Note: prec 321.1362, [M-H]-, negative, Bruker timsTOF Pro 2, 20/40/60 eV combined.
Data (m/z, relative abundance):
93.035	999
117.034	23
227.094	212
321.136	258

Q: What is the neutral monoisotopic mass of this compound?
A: 322.1430
Q: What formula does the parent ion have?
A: C18H17N4O2-
Q: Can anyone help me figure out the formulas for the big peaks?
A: 227.094 C12H11N4O-, 93.035 C6H5O-
Q: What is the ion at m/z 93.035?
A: C6H5O-
Q: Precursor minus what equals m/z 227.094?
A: C6H6O
Q: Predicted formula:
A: C18H18N4O2
Q: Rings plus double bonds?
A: 12
Q: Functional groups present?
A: amide, benzene ring, pyrrolidine
Q: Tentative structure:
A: O=C(c1cccc2nn[nH]c12)N1CCCC1COc1ccccc1
